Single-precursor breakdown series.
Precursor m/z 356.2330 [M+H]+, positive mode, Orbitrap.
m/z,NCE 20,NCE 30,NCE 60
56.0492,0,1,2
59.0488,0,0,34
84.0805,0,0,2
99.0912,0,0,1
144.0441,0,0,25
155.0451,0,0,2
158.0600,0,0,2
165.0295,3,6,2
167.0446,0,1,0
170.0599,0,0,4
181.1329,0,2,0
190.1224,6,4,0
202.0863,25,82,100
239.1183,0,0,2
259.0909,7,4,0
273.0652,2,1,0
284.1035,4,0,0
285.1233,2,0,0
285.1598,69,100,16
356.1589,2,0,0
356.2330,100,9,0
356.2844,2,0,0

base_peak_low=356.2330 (C21H30N3O2+); base_peak_high=202.0863 (C12H12NO2+)
1. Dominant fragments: 285.1598 C17H21N2O2+; 202.0863 C12H12NO2+; 144.0441 C9H6NO+; 59.0488 C3H7O+
2. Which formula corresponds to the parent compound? C21H29N3O2
3. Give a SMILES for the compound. COCCn1cc(C(=O)N2CCCC2CN2CCCC2)c2ccccc21
